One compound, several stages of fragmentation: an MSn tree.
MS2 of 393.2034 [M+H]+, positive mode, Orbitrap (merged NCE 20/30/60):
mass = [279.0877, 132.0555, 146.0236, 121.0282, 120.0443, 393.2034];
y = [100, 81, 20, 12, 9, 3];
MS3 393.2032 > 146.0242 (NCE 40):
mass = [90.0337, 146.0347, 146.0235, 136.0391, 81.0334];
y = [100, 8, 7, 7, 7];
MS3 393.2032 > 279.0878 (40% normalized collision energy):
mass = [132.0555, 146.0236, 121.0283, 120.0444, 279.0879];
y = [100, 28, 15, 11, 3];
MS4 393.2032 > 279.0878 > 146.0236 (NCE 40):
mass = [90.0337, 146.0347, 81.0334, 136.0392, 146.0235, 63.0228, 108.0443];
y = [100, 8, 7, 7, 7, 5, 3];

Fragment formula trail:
C21H25N6O2+ -(C13H21N5)-> C8H4NO2+
C21H25N6O2+ -(C6H14N2)-> C15H11N4O2+ -(C7H7N3)-> C8H4NO2+
1. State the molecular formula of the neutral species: C21H24N6O2
2. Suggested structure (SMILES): CCN1CCN(C(=O)c2ccc(NC(=O)c3nc(C)nc4[nH]ccc34)cc2)CC1
